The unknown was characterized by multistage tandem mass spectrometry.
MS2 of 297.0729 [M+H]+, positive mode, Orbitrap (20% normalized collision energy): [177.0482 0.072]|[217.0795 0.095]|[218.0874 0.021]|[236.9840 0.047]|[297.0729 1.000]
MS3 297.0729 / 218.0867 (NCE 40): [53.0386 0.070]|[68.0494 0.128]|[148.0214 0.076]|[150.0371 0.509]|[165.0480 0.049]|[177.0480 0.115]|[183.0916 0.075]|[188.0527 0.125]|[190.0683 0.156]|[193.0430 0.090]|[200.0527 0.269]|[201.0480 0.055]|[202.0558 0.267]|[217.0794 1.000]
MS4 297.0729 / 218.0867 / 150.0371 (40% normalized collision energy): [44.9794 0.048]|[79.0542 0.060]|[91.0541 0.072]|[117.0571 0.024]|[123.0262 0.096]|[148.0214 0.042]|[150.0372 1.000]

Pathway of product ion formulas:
C13H17N2O2S2+, minus CH3O2S gives C12H14N2S+, minus C4H6N gives C8H8NS+
- Provide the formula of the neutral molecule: C13H16N2O2S2
- Inferred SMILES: c12cccc(C)c1sc(N1CCC(S(C)(=O)=O)C1)n2
